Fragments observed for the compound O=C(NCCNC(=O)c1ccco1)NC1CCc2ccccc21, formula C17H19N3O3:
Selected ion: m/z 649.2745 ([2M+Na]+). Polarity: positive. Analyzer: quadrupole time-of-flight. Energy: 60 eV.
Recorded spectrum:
tall: 336.1321 [C17H19N3NaO3+] | medium: 203.0436 [C8H8N2NaO3+] | short: 177.0647; 214.0995 [C12H12N3O+]
Collision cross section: 250.9
